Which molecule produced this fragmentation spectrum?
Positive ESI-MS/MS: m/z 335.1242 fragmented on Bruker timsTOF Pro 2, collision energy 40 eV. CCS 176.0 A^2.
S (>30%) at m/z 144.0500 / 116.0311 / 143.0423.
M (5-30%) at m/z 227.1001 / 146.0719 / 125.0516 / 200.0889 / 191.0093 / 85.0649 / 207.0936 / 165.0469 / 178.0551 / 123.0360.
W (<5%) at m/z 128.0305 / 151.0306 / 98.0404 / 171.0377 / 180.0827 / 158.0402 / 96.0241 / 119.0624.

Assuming [M+H]+, what neutral mass results? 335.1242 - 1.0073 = 334.1169 Da.
Accurate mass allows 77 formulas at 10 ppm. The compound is C14H20F2N2O3S (+2.0 ppm, 5 rings plus double bonds).
Product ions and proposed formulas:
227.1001 C11H13F2N2O+, loss of C3H8O2S
200.0889 C10H12F2NO+, loss of C4H9NO2S
191.0093 C6H5F2N2OS+, loss of C8H16O2
143.0423 C6H5F2N2+, loss of C8H16O3S
85.0649 C5H9O+, loss of C9H12F2N2O2S
Substructure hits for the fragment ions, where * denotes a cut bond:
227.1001 *Nc1cc(NC(=O)CCCC)c(F)cc1F
200.0889 *CCCC(=O)Nc1cc(*)c(F)cc1F
143.0423 *Nc1cc(N*)c(F)cc1F
85.0649 *C(=O)CCCC
So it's CCCCC(=O)Nc1cc(NS(=O)(=O)CCC)c(F)cc1F, which fits C14H20F2N2O3S.
